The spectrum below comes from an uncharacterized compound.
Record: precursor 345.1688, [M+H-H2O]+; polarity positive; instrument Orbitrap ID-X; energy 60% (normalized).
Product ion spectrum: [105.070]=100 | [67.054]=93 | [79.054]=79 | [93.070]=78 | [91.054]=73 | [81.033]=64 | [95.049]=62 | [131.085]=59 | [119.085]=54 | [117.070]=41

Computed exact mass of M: 362.1729
Fragment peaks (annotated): 105.070 C8H9+, 79.054 C6H7+, 67.054 C5H7+
m/z 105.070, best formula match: C8H9+
Neutral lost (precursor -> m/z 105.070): C12H16O5
MolecularFormula: C20H26O6
Q: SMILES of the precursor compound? c1cc(C2CC3(C(=O)O2)C(C)CC(O)C24COC(O)C2CCCC34)co1
Identify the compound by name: Teukotschyn
